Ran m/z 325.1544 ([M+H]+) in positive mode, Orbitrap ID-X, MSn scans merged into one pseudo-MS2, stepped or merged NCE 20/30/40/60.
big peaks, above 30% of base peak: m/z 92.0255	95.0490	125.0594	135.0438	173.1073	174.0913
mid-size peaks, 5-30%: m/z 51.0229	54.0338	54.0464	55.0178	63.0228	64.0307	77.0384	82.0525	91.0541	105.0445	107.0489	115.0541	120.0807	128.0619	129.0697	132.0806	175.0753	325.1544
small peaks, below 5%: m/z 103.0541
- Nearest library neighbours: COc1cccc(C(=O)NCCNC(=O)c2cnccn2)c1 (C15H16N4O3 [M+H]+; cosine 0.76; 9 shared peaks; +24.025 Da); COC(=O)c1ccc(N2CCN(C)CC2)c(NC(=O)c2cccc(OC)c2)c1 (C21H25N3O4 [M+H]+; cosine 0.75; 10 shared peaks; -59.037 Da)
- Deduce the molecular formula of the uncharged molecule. C19H20N2O3
- Main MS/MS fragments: 173.1073 C11H13N2+; 135.0438 C8H7O2+; 95.0490 C6H7O+
- Assign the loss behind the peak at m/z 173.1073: C8H8O3
- Suggested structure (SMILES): COc1cccc(C(=O)NC2CCC(=O)NC2c2ccccc2)c1
